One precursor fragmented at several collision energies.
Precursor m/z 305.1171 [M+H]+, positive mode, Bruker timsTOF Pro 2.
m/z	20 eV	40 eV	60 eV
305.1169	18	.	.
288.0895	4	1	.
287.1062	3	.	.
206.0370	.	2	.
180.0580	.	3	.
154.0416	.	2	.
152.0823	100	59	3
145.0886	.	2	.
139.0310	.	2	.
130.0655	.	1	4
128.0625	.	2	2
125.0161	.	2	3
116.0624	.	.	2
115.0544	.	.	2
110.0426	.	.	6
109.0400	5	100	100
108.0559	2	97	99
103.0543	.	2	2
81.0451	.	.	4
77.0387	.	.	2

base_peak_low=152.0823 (C7H10N3O+); base_peak_high=109.0400 (C5H5N2O+)
1. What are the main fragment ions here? 152.0823 C7H10N3O+, 109.0400 C5H5N2O+, 108.0559 C5H6N3+
2. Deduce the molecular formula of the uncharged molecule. C15H17ClN4O
3. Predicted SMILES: c1(Cl)cccc(C2CN(C(=O)c3cc(C)n[nH]3)CCN2)c1
